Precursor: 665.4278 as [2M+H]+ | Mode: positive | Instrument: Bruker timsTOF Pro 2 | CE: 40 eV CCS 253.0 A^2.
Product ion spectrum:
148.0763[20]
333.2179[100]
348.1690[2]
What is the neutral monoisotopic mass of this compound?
332.2100
Calculated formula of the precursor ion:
C38H57N4O6+
Which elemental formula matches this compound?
C19H28N2O3
Structural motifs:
amide, secondary amine, benzene ring
Enter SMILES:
CC(C)(CNC(=O)C1NCCOc2ccccc21)C1CCOCC1
